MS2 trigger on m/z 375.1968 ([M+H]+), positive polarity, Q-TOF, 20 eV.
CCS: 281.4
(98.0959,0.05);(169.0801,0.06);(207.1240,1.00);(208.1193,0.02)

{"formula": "C18H26N6OS", "smiles": "CC1CCc2nc(NC(=O)Nc3ccn(C4CCN(C)CC4)n3)sc2C1", "name": "3-(6-methyl-4,5,6,7-tetrahydro-1,3-benzothiazol-2-yl)-1-[1-(1-methylpiperidin-4-yl)-1H-pyrazol-3-yl]urea"}
